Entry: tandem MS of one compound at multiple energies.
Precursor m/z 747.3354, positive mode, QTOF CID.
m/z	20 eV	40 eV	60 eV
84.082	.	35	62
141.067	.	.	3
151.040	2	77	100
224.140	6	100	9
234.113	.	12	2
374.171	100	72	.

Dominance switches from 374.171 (C19H24N3O5+) to 151.040 (C8H7O3+) across the collision energy range.
1. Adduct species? [2M+H]+
2. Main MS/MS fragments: 374.171 C19H24N3O5+, 234.113 C13H16NO3+, 224.140 C11H18N3O2+, 151.040 C8H7O3+, 84.082 C5H10N+
3. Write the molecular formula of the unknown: C19H23N3O5
4. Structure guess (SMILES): COc1ccc(C(=O)N2CCCCC2c2nnc(C3CCCO3)o2)c(O)c1
